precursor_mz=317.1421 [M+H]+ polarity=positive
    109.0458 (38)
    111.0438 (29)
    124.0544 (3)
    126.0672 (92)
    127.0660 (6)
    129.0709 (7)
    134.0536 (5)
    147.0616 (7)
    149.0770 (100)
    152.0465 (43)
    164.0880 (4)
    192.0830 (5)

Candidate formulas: C14H22FN2O3P (-1.2 ppm), C13H26F2O2S2 (+1.9 ppm), C16H17FN4O2 (+4.0 ppm), C16H25FOS2 (+5.5 ppm); 46 CHNOPSFCl formulas within 10 ppm
Give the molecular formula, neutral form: C16H17FN4O2
For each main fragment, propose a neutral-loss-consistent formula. 152.0465 C6H6N3O2+, 149.0770 C10H10F+, 147.0616 C10H8F+, 134.0536 C9H7F+, 109.0458 C7H6F+
Signature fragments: 109.0458 = fluorobenzyl
Functional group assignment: methoxy; urea; benzene ring; pyrrolidine; aryl fluoride
Structure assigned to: 2-(4-fluorophenyl)-N-(6-methoxypyridazin-3-yl)pyrrolidine-1-carboxamide
Can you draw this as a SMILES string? COc1ccc(NC(=O)N2CCCC2c2ccc(F)cc2)nn1
MS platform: Bruker timsTOF Pro 2
CE: 40 eV
CCS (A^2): 170.7
